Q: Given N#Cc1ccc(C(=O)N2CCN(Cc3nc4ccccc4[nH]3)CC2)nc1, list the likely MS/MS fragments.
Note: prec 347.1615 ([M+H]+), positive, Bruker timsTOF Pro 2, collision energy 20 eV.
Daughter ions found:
# major [>30%]
131.0608 [C8H7N2+]; 229.1090 [C12H13N4O+]; 347.1621 [C19H19N6O+]
# moderate [5-30%]
217.1087 [C11H13N4O+]
Ion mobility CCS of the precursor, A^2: 185.0
